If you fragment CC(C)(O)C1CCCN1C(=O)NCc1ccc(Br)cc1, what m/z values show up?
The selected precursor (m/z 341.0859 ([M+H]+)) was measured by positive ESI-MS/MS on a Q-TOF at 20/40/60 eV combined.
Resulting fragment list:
strong (>30%): 112.1126 [C7H14N+]
medium (5-30%): 323.0762 [C15H20BrN2O+] 84.0808 [C5H10N+] 97.0889 [C6H11N+] 96.0811 [C6H10N+] 168.9654 [C7H6Br+]
weak (<5%): 95.0856 [C7H11+] 341.0863 [C15H22BrN2O2+]
